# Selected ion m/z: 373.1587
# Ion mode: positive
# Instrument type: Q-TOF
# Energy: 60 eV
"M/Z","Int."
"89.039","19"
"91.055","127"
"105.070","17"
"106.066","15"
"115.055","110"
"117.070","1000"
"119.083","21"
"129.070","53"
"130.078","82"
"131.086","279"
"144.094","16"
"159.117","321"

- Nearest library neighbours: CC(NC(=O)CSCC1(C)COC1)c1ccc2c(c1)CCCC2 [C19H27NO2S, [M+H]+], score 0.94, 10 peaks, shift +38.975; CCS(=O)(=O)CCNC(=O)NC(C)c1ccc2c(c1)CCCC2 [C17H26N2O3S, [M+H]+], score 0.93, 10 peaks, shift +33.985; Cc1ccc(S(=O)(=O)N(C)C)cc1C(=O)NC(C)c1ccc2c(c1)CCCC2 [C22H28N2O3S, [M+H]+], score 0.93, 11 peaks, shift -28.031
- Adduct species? [M+H]+
- What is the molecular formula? C20H24N2O3S
- Peak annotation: 159.117 C12H15+; 131.086 C10H11+; 117.070 C9H9+
- Annotated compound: 2-methyl-5-sulfamoyl-N-[1-(5,6,7,8-tetrahydronaphthalen-2-yl)ethyl]benzamide
- SMILES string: Cc1ccc(S(N)(=O)=O)cc1C(=O)NC(C)c1ccc2c(c1)CCCC2
